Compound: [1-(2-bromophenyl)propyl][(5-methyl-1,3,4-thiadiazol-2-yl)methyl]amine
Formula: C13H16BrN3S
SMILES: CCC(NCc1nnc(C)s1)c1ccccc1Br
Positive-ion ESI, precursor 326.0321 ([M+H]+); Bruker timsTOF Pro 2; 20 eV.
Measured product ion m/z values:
Ion m/z | 101.017 | 130.044 | 168.965 | 196.997 | 226.023 | 326.032
Int. | 36 | 100 | 77 | 88 | 16 | 3
assignment | C3H5N2S+ | C4H8N3S+ | C7H6Br+ | C9H10Br+ | C10H13BrN+ | C13H17BrN3S+
